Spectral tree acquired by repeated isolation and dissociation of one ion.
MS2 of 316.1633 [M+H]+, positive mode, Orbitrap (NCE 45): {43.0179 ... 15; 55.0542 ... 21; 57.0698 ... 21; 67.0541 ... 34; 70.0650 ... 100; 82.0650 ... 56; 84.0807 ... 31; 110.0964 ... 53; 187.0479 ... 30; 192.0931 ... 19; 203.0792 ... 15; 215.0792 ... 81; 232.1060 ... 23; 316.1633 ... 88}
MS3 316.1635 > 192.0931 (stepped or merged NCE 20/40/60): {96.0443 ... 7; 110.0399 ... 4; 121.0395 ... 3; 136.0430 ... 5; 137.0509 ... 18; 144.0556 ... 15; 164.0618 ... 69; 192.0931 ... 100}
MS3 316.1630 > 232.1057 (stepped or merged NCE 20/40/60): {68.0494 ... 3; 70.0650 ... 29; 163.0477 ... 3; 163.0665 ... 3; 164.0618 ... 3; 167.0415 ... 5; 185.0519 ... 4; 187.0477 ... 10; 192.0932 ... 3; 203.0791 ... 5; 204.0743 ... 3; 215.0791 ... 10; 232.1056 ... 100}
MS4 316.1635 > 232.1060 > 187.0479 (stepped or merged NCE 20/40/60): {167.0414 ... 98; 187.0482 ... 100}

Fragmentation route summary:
C15H21F3N3O+ -(C5H10F2O)-> C10H11FN3+
C15H21F3N3O+ -(C5H8O)-> C10H13F3N3+ -(C2H7N)-> C8H6F3N2+
Determine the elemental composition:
C15H20F3N3O
Structure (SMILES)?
FC(F)(F)c1cccnc1NC1CCN(C2CCOCC2)C1
